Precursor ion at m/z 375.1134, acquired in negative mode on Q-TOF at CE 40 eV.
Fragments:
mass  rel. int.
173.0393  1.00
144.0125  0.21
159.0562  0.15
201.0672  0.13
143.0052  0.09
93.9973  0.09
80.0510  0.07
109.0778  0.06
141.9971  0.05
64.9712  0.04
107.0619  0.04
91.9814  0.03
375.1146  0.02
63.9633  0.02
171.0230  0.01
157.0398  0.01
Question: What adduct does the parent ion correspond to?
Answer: [M-H]-
Question: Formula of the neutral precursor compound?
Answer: C17H20N4O4S
Question: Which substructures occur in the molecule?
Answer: amide, sulfonamide, benzene ring
Question: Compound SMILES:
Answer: CNS(=O)(=O)c1cc(C(=O)Nc2ccc3c(c2)CCN3C(C)=O)n(C)c1
